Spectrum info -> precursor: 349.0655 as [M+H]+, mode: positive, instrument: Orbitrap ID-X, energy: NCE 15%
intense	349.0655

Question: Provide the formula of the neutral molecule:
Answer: C15H17BrN4O
